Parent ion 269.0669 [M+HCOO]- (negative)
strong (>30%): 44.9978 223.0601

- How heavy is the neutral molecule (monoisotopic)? 224.0685
- Formula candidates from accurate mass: C11H12O5 (+1.0 ppm), C9H14F2O2S (+2.0 ppm), C8H13FO6 (-4.1 ppm), C6H13ClN4O3 (+4.8 ppm), C12H8N4O (-5.0 ppm); 7 CHNOPSFCl formulas within 5 ppm
- Proposed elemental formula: C11H12O5
- What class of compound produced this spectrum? Benzopyrans / 2-benzopyrans
- SMILES: OC1c2cc(OC)cc(O)c2C(=O)OC1C
- MS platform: Orbitrap ID-X
- CE: 20% (normalized)
